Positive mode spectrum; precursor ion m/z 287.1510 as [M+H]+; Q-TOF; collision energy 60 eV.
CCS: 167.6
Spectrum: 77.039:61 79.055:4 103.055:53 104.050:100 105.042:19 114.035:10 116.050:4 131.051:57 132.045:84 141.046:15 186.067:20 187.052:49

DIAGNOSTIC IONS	77.039 = phenyl
FORMULA	C15H18N4O2
RDBE	9
GROUPS	amide; phenol; secondary amine; benzene ring; piperazine; pyrazole
SMILES	C1(C)CN(C(=O)c2cc(-c3ccccc3O)[nH]n2)CCN1
